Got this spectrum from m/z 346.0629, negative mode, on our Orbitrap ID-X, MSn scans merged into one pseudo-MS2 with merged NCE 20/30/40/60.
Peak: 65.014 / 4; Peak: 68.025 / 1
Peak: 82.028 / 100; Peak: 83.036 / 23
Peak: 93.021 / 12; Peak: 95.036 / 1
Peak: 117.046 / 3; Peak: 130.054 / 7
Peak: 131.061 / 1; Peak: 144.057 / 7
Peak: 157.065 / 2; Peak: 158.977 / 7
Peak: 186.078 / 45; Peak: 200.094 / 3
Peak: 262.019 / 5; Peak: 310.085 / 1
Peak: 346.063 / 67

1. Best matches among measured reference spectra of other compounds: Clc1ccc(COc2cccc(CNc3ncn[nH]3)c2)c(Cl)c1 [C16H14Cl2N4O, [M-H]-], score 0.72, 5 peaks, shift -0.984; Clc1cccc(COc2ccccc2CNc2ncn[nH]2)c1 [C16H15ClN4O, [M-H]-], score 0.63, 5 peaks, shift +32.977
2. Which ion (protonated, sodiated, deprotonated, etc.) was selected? [M-H]-
3. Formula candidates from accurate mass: C16H15Cl2N5 (-0.8 ppm), C10H12F2N7O3P (-1.6 ppm), C22H9N3O2 (+2.0 ppm), C14H10F5N3O2 (+2.5 ppm); 52 CHNOPSFCl formulas within 5 ppm
4. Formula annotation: C16H15Cl2N5
5. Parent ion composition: C16H14Cl2N5-
6. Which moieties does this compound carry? aniline nitrogen, benzene ring, aryl chloride
7. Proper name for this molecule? N-{4-[(2,6-dichlorobenzyl)amino]benzyl}-1H-1,2,4-triazol-5-amine
8. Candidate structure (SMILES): Clc1cccc(Cl)c1CNc1ccc(CNc2ncn[nH]2)cc1
